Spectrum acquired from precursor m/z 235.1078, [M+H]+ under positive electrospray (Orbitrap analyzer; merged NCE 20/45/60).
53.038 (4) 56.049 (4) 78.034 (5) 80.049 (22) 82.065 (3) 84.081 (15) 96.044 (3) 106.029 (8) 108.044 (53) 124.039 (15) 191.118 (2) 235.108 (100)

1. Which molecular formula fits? C12H14N2O3
2. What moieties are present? carboxylic acid, amide, pyridine, piperidine
3. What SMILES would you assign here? O=C(O)C1CCCCN1C(=O)c1cccnc1
